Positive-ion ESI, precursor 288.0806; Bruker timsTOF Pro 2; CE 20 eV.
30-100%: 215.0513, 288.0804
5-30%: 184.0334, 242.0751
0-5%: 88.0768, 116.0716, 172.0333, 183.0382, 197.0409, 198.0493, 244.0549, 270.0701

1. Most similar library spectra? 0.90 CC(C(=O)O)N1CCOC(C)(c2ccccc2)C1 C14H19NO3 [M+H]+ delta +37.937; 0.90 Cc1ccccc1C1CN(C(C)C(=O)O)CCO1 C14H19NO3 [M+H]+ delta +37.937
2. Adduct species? [M+H]+
3. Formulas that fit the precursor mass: C14H13N3O2S (+1.7 ppm), C13H15ClFNO3 (+3.0 ppm), C15H14NO3P (+7.6 ppm), C16H11F2NO2 (-8.6 ppm); 40 CHNOPSFCl formulas within 10 ppm
4. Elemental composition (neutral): C13H15ClFNO3
5. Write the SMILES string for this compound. CC(C(=O)O)N1CCOC(c2ccc(F)c(Cl)c2)C1
